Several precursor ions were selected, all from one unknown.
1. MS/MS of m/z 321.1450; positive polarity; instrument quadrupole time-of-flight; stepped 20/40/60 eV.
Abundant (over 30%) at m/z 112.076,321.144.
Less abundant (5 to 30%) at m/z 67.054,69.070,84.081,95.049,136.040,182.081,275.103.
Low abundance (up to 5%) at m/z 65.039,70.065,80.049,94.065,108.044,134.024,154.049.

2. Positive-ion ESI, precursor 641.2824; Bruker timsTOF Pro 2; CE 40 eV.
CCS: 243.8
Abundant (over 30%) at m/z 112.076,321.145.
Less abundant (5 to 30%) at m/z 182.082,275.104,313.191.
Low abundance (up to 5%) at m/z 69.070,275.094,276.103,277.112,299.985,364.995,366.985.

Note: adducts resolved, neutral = 320.1377 from 321.1450 as [M+H]+; 320.1376 from 641.2824 as [2M+H]+.
1. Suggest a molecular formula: C16H20N2O5
2. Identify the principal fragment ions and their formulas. from the [2M+H]+ precursor, 321.145 C16H21N2O5+, 275.104 C14H15N2O4+, 182.082 C9H12NO3+, 112.076 C6H10NO+
3. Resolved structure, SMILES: CCOC(=O)c1cc(NC(=O)C2CCCCC(=O)N2)ccc1O
